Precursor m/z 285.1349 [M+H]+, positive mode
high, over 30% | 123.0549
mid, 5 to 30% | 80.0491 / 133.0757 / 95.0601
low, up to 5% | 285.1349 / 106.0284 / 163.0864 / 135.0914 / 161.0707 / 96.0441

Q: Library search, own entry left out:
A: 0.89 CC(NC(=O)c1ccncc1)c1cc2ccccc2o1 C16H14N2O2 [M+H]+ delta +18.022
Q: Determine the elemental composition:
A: C15H16N4O2
Q: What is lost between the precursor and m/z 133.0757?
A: C7H8N2O2
Q: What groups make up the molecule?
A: amide, pyridine, pyrimidine
Q: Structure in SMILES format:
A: c1ccnc(C2(NC(=O)c3ccncc3)CCOCC2)n1
Q: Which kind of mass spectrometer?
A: Orbitrap ID-X
Q: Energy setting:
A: NCE 45
